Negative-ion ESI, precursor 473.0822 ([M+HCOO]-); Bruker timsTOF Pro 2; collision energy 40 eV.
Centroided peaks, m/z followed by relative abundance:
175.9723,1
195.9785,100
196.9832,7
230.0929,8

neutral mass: 428.0863
formula: C18H16ClF3N4O3
rdbe: 11
smiles: O=C(NCCOc1ncc(C(F)(F)F)cc1Cl)c1ccnc(NC(=O)C2CC2)c1
